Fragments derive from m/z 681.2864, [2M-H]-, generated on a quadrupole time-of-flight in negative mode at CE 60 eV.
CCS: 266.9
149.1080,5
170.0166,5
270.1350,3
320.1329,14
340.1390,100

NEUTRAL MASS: 341.1463
FORMULA: C15H18F3N5O
FRAGMENTS: 340.1390 C15H17F3N5O-; 320.1329 C15H16F2N5O-; 170.0166 C6H2F2N3O-; 149.1080 C9H13N2-
RDBE: 8
SMILES: O=C(Nc1ccn(CC(F)(F)F)n1)c1cc(C2CCCCC2)n[nH]1
